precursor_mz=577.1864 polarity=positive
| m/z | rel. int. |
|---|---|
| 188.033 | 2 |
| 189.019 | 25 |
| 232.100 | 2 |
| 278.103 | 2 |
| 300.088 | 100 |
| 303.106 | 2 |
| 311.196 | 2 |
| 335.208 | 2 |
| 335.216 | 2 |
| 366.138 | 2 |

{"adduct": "[2M+Na]+", "formula": "C11H19NO5S", "smiles": "CC(C)S(=O)(=O)CC(=O)NC1(C(=O)O)CCCC1", "name": "1-[2-(propane-2-sulfonyl)acetamido]cyclopentane-1-carboxylic acid", "instrument": "Bruker timsTOF Pro 2", "collision_energy": "40 eV", "ccs": "225.6"}
